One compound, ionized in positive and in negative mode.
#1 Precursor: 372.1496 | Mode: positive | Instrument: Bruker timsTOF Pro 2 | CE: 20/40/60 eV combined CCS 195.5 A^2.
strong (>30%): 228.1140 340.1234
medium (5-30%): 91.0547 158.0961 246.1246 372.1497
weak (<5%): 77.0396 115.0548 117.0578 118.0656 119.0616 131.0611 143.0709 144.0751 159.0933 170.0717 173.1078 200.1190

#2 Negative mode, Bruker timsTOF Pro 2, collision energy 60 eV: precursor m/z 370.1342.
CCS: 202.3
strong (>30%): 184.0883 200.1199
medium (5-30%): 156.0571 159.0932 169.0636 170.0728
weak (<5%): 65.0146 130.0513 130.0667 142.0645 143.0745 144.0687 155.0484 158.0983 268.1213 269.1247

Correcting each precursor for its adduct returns 371.1423 from 372.1496 as [M+H]+; 371.1415 from 370.1342 as [M-H]-.
1. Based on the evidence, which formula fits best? C18H21N5O2S
2. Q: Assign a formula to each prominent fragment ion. from the [M-H]- precursor, 200.1199 C12H14N3-; 184.0883 C11H10N3-; 170.0728 C10H8N3-; 156.0571 C9H6N3-; 65.0146 C3HN2-
3. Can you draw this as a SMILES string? COCc1csc(NC(=O)c2nc(C)n(-c3ccccc3C(C)C)n2)n1
